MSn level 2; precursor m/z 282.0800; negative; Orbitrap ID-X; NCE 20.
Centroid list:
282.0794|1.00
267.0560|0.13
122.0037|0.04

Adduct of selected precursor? [M]-. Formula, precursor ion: C13H16NO4S-. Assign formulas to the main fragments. 267.0560 C12H13NO4S-, 122.0037 C3H6O3S-. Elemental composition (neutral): C13H16NO4S+. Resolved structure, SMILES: C(C[n+]1cccc2cc(OC)ccc21)CS(=O)(=O)O.
